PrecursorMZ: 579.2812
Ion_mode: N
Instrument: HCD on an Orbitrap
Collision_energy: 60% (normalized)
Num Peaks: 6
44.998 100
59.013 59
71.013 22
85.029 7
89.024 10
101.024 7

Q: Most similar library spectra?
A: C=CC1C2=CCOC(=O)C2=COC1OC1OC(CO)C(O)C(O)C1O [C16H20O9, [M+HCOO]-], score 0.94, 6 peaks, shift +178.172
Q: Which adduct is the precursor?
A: [M+HCOO]-
Q: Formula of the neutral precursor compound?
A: C29H42O9
Q: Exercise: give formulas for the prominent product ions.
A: 101.024 C4H5O3-, 89.024 C3H5O3-, 85.029 C4H5O2-, 71.013 C3H3O2-, 59.013 C2H3O2-, 44.998 CHO2-
Q: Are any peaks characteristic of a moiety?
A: 59.013 = acetate or sugar cross-ring ion
Q: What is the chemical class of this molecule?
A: Lipids and lipid-like molecules > Steroids and steroid derivatives > Steroidal glycosides
Q: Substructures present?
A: lactone, alcohol, glycoside, steroid-type tetracycle
Q: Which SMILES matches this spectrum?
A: CC12CCC(OC3OC(CO)C(O)C(O)C3O)CC1=CCC1C2CCC2(C)C(C3=CC(=O)OC3)CCC12O
